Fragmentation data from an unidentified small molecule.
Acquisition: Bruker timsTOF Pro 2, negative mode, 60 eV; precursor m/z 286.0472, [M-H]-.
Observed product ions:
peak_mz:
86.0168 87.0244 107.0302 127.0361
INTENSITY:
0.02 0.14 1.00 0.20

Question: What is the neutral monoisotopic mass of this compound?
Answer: 287.0540
Question: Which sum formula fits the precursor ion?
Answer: C11H10F2N3O2S-
Question: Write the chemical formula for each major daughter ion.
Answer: 127.0361 C7H5F2-, 107.0302 C7H4F-, 87.0244 C7H3-
Question: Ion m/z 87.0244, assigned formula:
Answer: C7H3-
Question: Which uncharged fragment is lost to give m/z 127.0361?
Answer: C4H5N3O2S
Question: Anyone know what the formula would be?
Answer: C11H11F2N3O2S
Question: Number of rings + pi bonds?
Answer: 7
Question: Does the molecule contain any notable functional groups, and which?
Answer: sulfonamide, benzene ring, pyrazole, aryl fluoride
Question: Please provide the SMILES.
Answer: Cc1cc(F)c(S(=O)(=O)Nc2c[nH]nc2C)cc1F
